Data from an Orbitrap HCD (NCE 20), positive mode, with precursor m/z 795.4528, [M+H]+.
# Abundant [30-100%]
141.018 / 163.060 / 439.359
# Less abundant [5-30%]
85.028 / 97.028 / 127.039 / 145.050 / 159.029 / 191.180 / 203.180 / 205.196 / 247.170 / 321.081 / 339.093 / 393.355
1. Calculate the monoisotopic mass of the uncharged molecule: 794.4453
2. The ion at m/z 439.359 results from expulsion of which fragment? C12H20O12
3. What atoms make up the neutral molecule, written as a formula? C42H66O14
4. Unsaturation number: 10
5. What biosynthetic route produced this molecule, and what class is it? Terpenoids > Triterpenoids > Oleanane triterpenoids
6. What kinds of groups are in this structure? carboxylic acid; alcohol; glycoside
7. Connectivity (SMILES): CC1(C)CCC2(C(=O)O)CCC3(C)C(=CCC4C5(C)CCC(OC6OC(C(=O)O)C(O)C(OC7OC(CO)C(O)C(O)C7O)C6O)C(C)(C)C5CCC43C)C2C1
8. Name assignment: Calenduloside G
